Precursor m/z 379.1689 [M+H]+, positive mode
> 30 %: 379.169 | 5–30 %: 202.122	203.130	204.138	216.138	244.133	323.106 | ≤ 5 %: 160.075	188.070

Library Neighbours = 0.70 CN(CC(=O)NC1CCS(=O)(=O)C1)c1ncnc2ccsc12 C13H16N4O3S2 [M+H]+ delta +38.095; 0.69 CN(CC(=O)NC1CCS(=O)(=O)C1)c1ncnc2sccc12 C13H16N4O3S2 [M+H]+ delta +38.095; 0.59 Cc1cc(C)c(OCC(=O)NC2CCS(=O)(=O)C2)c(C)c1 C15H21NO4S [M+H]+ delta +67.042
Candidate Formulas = C19H26N2O4S (+0.8 ppm), C16H27FN2O5S (-2.2 ppm), C20H19FN6O (+3.1 ppm); 50 CHNOPSFCl formulas within 5 ppm
Formula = C19H26N2O4S
Fragments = 323.106 C15H19N2O4S+; 244.133 C15H18NO2+; 216.138 C14H18NO+; 204.138 C13H18NO+; 202.122 C13H16NO+
Name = EiM08-38392
Smiles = CC(C)CCn1ccc2c(OCC(=O)NC3CCS(=O)(=O)C3)cccc21
Instrument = Orbitrap ID-X
Collision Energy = 20% (normalized)
